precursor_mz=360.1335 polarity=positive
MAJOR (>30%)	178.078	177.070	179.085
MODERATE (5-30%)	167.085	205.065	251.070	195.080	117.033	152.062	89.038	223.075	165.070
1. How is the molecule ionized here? [M+H]+
2. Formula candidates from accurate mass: C12H23ClFN3O6 (+0.8 ppm), C21H17N3O3 (-2.1 ppm), C15H28Cl2FNOS (+2.7 ppm), C14H23ClN5O2P (-4.4 ppm), C11H26N3O6PS (-4.9 ppm); 44 CHNOPSFCl formulas within 5 ppm
3. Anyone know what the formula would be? C21H17N3O3
4. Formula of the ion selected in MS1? C21H18N3O3+
5. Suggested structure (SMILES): c1ccnc(CNC(=O)c2ccc3c(c2)CC(c2ccccc2)OC3=O)n1
6. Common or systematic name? 1-oxo-3-phenyl-N-[(pyrimidin-2-yl)methyl]-3,4-dihydro-1H-2-benzopyran-6-carboxamide
7. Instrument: Orbitrap ID-X
8. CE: NCE 60
